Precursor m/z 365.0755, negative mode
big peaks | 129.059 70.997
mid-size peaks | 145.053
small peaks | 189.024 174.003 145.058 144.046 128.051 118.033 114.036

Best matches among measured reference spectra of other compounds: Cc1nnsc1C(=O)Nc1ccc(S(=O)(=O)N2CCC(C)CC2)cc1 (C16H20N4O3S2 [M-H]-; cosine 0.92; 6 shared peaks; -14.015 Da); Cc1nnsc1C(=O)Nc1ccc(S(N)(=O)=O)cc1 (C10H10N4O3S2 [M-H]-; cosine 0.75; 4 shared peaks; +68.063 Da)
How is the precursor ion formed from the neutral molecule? [M-H]-
Formula: C15H18N4O3S2
Hydrogen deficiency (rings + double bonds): 9
SMILES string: c1cc(S(=O)(=O)N2CCCCC2)ccc1NC(=O)c1snnc1C
Compound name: 4-methyl-N-[4-(piperidine-1-sulfonyl)phenyl]-1,2,3-thiadiazole-5-carboxamide
Which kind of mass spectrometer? Bruker timsTOF Pro 2
Collision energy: 60 eV
Collision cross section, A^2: 188.4
